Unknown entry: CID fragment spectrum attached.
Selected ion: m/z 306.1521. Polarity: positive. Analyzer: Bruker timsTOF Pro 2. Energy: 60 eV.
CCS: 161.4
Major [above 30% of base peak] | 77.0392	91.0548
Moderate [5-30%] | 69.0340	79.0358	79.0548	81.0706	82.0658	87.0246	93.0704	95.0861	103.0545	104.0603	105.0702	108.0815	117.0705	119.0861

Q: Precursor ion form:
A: [M+H]+
Q: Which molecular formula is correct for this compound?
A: C14H21F2NO4
Q: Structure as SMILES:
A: O1C(C(=O)O)CCC1C1CCN(C(=O)C(F)(F)CC)CC1
Q: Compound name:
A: (2R,5S)-5-[1-(2,2-difluorobutanoyl)piperidin-4-yl]oxolane-2-carboxylic acid
